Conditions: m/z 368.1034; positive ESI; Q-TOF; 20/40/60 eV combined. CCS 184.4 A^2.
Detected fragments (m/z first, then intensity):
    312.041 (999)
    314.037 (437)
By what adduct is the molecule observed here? [M+Na]+
What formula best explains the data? C16H21ClFNO4
Key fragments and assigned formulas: 312.041 C12H13ClFNNaO4+
What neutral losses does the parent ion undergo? C4H8 (butene) to 312.041
Top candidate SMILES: COC(C)(C)C(=O)Nc1ccc(F)c(C(=O)OC(C)(C)C)c1Cl
